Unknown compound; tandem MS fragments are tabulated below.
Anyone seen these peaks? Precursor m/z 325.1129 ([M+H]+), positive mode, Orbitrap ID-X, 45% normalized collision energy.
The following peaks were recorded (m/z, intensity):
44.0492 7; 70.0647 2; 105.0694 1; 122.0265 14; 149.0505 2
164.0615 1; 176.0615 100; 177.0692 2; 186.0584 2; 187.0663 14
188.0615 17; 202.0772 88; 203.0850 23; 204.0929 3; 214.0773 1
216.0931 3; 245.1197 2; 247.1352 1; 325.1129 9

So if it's [M+H]+, the molecule itself is 325.1129 - 1.0073 = 324.1056 Da.
30 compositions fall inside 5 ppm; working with C14H17FN4O2S (0.0 ppm; RDBE 8).
Fragment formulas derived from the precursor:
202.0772 C11H9FN3+, loss of C3H9NO2S
188.0615 C10H7FN3+, loss of C4H11NO2S
187.0663 C11H8FN2+, loss of C3H10N2O2S
176.0615 C9H7FN3+, loss of C5H11NO2S
122.0265 C3H8NO2S+, loss of C11H10FN3
Fragment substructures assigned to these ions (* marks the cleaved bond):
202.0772 *C1CN(c2ncnc3cc(F)ccc23)C1
188.0615 *CN(C*)c1ncnc2cc(F)ccc12
122.0265 *CN(C)S(C)(=O)=O
So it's CN(CC1CN(c2ncnc3cc(F)ccc23)C1)S(C)(=O)=O, which fits C14H17FN4O2S.
